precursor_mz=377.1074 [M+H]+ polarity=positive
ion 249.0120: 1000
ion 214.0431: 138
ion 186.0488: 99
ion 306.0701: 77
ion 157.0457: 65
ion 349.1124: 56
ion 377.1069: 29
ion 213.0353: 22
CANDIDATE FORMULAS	C18H21N2O3PS (-2.5 ppm), C19H18ClFN2O3 (+3.0 ppm), C18H18FN2O4P (+3.5 ppm); 144 CHNOPSFCl formulas within 10 ppm
FORMULA	C19H18ClFN2O3
FRAGMENTS	349.1124 C18H19ClFN2O2+, 306.0701 C16H14ClFNO2+, 249.0120 C13H7ClFO2+, 157.0457 C11H6F+
NEUTRAL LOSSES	CO (carbon monoxide) to 349.1124
SMILES	CC1C(=O)NCCCN1C(=O)c1cc(Cl)ccc1Oc1ccc(F)cc1
NAME	4-[5-chloro-2-(4-fluorophenoxy)benzoyl]-3-methyl-1,4-diazepan-2-one
INSTRUMENT	Bruker timsTOF Pro 2
COLLISION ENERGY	stepped 20/40/60 eV
CCS	187.1
